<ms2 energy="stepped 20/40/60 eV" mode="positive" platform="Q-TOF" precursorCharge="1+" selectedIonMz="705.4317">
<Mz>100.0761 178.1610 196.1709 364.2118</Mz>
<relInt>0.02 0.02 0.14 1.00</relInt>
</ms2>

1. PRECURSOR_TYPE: [2M+Na]+
2. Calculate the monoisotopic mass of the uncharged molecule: 341.2216
3. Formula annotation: C19H27N5O
4. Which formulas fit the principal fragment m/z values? 364.2118 C19H27N5NaO+; 196.1709 C12H22NO+
5. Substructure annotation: alcohol; tertiary amine; benzene ring; pyrrolidine
6. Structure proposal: CC1(O)CCCCC1C1CCCN1Cc1nnnn1-c1ccccc1
